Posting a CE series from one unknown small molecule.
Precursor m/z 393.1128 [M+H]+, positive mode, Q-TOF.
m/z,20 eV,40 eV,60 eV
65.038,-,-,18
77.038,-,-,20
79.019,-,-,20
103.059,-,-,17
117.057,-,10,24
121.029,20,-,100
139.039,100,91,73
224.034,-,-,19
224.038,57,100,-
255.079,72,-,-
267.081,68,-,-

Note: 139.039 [C7H7O3+] is the top peak at low CE, replaced by 121.029 [C7H5O2+] once the energy is high.
Formula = C18H20N2O6S
Smiles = Cc1oc(CN(C)C(=O)c2cccc(N3CCCS3(=O)=O)c2)cc1C(=O)O
